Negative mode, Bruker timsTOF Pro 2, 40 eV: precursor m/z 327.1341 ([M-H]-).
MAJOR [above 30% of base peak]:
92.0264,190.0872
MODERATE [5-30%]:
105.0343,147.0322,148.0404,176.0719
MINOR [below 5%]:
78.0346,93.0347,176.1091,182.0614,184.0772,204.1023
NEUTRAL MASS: 328.1423
FORMULA: C18H20N2O4
FRAGMENTS: 190.0872 C11H12NO2-; 176.0719 C10H10NO2-; 92.0264 C6H4O-
SMILES: c1ccc(OCc2cccnc2)cc1C(=O)NC(C(=O)O)C(C)C
